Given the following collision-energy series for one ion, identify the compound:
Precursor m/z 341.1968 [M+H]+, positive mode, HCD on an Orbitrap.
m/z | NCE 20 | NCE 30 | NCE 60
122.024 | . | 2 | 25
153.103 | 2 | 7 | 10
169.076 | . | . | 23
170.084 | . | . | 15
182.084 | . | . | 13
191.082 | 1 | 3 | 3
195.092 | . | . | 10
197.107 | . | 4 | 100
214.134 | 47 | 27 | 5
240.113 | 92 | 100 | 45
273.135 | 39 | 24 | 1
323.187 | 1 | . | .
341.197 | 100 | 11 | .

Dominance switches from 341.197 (C19H25N4O2+) to 197.107 (C13H13N2+) across the collision energy range.
1. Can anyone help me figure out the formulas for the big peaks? 273.135 C14H17N4O2+; 240.113 C14H14N3O+; 214.134 C13H16N3+; 197.107 C13H13N2+; 195.092 C13H11N2+; 182.084 C12H10N2+; 170.084 C11H10N2+; 169.076 C11H9N2+
2. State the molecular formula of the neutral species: C19H24N4O2
3. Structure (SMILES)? C1(c2ccc3cccnc3n2)CCN(C(=O)NCC2CCCO2)CC1
